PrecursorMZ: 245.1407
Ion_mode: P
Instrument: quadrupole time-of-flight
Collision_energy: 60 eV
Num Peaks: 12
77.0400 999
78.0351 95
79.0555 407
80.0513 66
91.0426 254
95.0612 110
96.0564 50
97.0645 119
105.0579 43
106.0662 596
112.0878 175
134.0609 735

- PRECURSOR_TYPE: [M+H]+
- Give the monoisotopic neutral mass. 244.1324
- Formula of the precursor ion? C13H17N4O+
- Note: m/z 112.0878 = C5H10N3+
- The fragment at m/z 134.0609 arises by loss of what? C5H9N3
- Formula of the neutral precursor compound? C13H16N4O
- Index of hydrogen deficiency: 8
- Tentative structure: Cc1cncc(CC(=O)Nc2[nH]nc(C)c2C)c1
